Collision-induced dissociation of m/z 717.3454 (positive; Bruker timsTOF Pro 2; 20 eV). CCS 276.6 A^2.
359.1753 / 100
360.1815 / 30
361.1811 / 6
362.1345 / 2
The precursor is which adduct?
[2M+H]+
MONOISOTOPIC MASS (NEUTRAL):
358.1681
Best-fit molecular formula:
C23H22N2O2
Annotate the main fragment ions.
359.1753 C23H23N2O2+
